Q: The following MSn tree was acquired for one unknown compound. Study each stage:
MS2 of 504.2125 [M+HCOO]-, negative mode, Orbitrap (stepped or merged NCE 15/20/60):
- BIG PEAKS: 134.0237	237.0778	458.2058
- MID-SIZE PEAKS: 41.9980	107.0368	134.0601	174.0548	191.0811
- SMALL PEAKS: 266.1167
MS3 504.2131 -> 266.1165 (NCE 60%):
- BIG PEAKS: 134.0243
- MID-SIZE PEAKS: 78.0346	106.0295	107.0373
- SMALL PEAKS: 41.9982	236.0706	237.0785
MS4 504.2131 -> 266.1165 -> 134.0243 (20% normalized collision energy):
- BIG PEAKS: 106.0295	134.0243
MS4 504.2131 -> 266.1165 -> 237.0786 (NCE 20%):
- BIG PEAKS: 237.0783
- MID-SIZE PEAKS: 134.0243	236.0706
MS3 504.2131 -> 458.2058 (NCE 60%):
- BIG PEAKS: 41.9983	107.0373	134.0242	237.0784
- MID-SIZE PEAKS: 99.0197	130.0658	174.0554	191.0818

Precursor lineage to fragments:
C28H30N3O6- -(CH2O2)-> C27H28N3O4-
Proposed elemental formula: C27H29N3O4. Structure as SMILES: c1cc(C)ccc1C(=O)NCC(=O)NC(Cc1ccccc1)C(=O)Nc1ccc(OCC)cc1.
